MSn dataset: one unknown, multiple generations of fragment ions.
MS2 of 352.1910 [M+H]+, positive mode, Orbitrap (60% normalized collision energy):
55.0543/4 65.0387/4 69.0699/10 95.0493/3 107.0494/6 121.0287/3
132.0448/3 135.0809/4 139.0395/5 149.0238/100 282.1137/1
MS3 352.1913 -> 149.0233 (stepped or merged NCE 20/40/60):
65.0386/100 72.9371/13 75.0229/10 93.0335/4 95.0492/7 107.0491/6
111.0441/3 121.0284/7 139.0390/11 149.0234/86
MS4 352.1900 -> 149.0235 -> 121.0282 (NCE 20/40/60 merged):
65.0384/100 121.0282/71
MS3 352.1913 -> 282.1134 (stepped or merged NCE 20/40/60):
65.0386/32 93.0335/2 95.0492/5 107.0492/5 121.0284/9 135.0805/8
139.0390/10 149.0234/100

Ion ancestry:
C22H26NO3+ -(C14H21N)-> C8H5O3+ -(CO)-> C7H5O2+
C22H26NO3+ -(C5H10)-> C17H16NO3+
{"formula": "C22H25NO3", "class": "Benzenoids > Tetralins", "smiles": "CC1(C)CCC(C)(C)c2cc(NC(=O)c3ccc(C(=O)O)cc3)ccc21", "name": "Tamibarotene"}
